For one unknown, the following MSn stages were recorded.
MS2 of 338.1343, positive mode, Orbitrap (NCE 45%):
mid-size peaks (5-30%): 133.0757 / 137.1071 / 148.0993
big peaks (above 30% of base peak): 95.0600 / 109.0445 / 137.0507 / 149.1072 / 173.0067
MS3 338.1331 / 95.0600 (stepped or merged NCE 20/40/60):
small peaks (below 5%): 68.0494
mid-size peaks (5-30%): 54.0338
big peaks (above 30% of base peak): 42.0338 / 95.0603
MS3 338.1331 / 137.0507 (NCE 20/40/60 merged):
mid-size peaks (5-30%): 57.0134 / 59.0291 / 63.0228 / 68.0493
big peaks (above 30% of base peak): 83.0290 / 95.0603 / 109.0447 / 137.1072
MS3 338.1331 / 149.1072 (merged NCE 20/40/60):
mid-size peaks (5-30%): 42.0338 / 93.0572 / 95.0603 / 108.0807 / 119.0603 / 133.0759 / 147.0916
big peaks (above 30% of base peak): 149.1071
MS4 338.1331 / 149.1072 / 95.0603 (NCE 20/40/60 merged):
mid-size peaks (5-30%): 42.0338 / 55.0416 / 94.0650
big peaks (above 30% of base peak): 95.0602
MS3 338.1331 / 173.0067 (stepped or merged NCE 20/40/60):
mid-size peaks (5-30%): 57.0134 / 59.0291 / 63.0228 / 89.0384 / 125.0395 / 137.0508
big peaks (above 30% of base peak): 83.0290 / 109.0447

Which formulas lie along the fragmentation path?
C16H21FN3O2S+, minus C11H14FNO2S gives C5H7N2+
C16H21FN3O2S+, minus C7H8FNO2S gives C9H13N2+, minus C4H6 gives C5H7N2+
C16H21FN3O2S+, minus C9H15N3 gives C7H6FO2S+
1. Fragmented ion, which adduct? [M+H]+
2. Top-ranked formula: C16H20FN3O2S
3. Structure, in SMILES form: Cc1cc(F)ccc1S(=O)(=O)N1CCCC(c2cnn(C)c2)C1
